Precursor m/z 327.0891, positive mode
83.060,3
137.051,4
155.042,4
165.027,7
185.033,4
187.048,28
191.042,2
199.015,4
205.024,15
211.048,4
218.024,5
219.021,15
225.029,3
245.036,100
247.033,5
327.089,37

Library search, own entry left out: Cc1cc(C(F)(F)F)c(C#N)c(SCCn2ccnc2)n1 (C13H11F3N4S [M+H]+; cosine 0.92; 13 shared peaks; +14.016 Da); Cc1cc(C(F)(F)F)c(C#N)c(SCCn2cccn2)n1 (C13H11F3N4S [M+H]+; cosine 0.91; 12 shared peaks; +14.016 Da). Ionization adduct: [M+H]+. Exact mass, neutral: 326.0813. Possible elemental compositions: C14H13F3N4S (+1.6 ppm), C10H12FN8O2P (+4.1 ppm), C14H11ClN8 (+7.1 ppm), C9H16FN4O6P (+8.2 ppm); 81 CHNOPSFCl formulas within 10 ppm. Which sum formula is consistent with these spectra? C14H13F3N4S. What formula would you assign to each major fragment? 245.036 C10H8F3N2S+; 219.021 C8H6F3N2S+; 218.024 C9H7F3NS+; 205.024 C10H6FN2S+; 199.015 C8H5F2N2S+; 187.048 C8H6F3N2+; 185.033 C8H4F3N2+; 165.027 C8H3F2N2+. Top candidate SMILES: Cc1cc(C(F)(F)F)c(C#N)c(SCCn2ccnc2C)n1. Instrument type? Bruker timsTOF Pro 2. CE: stepped 20/40/60 eV. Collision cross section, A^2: 167.9.
